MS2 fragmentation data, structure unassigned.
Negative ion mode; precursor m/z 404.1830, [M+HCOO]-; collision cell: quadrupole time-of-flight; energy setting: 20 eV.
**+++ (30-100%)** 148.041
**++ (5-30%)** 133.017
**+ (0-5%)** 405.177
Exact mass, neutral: 359.1845. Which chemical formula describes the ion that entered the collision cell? C20H26N3O6-. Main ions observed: 148.041 C8H6NO2-; 133.017 C7H3NO2-. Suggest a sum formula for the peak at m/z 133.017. C7H3NO2-. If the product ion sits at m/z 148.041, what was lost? C12H20N2O4. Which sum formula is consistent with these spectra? C19H25N3O4. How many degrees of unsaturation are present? 9. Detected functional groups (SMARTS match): amide, methoxy, nitrile, benzene ring, piperidine. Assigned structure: c1c(C#N)ccc(OCCCC(=O)NCC(=O)N2CCCCC2)c1OC. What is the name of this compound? 4-(4-cyano-2-methoxyphenoxy)-N-[2-oxo-2-(piperidin-1-yl)ethyl]butanamide.
